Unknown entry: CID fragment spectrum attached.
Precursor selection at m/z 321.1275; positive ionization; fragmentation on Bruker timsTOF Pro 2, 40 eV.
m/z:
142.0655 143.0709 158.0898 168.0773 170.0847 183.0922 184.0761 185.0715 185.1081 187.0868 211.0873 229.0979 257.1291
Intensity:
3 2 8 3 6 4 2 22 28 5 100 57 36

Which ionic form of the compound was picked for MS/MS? [M+H]+
Which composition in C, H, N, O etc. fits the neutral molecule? C16H20N2O3S
What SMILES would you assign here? CCOC(=O)c1cnc2ccc(C)cc2c1NCCS(C)=O
